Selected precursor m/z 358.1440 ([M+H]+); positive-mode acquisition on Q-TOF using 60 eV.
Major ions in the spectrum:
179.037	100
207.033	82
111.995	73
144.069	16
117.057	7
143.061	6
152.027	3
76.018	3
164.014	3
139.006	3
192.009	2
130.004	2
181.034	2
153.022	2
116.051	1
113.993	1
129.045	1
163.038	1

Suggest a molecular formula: C18H20ClN5O. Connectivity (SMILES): CCc1nc2ccc(Cl)cn2c1C(=O)N1CCCC(n2ccnc2)C1.
